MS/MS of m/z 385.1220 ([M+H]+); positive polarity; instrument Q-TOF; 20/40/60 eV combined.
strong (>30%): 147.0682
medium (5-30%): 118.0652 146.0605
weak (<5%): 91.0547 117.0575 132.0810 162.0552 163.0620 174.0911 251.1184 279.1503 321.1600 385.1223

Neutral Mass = 384.1144
Precursor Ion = C20H21N2O4S+
Fragments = 147.0682 C9H9NO+, 146.0605 C9H8NO+, 118.0652 C8H8N+
Diagnostic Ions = 91.0547 = benzyl/tropylium
Formula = C20H20N2O4S
Rdbe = 12
Groups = amide, aniline nitrogen, sulfonamide, benzene ring, furan
Smiles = CC(=O)N1CCCc2ccc(S(=O)(=O)Nc3ccc4occ(C)c4c3)cc21
